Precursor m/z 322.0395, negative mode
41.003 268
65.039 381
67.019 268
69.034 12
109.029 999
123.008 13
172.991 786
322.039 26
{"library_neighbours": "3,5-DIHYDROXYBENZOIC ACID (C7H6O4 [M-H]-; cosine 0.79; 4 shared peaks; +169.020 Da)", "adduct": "[M-H]-", "formula": "C14H13NO6S", "class": "Benzene and substituted derivatives / Benzenesulfonamides", "smiles": "O=S(=O)(c1ccc(O)cc1O)N1Cc2cc(O)cc(O)c2C1", "name": "PS10", "instrument": "Orbitrap ID-X, MSn scans merged into one pseudo-MS2", "collision_energy": "stepped or merged NCE 15/20/40/60"}
